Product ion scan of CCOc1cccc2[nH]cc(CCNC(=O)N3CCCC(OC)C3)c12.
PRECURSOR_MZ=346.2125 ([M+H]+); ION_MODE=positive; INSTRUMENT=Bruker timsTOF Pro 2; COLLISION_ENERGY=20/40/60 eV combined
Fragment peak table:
mz,intensity
82.066,4
84.081,46
115.055,6
116.108,100
130.066,7
131.073,6
132.081,7
142.087,24
144.081,6
145.089,5
159.068,22
160.076,29
160.113,10
188.108,79
231.113,27
346.213,50
CCS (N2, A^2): 176.4
